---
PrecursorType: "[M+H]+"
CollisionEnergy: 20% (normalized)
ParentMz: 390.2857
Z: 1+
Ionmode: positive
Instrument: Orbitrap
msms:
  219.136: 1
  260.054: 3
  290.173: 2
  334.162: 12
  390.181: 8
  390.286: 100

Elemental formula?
C21H35N5O2
double_bond_equivalents:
7
Compound:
3-{1-[6-(ETHYLAMINO)PYRIMIDIN-4-YL]PIPERIDIN-4-YL}-1-[4-(METHOXYMETHYL)PIPERIDIN-1-YL]PROPAN-1-ONE
Structure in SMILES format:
C1CN(C(=O)CCC2CCN(c3cc(NCC)ncn3)CC2)CCC1COC
